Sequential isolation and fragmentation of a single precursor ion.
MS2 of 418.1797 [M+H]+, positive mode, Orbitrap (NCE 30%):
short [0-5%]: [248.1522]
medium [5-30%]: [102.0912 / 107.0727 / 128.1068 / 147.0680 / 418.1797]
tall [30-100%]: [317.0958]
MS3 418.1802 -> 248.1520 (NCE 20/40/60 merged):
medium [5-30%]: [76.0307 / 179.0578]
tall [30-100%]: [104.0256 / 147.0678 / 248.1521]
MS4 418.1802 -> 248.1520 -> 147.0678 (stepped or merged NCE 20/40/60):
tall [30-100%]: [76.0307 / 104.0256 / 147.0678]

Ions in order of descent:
C21H28N3O4S+ -(C7H8NO2S)-> C14H20N2O2+ -(C5H11NO)-> C9H9NO+
FORMULA	C21H27N3O4S
SMILES	CC1CN(CCNC(=O)c2cccc(S(=O)(=O)N(C)c3ccccc3)c2)CCO1
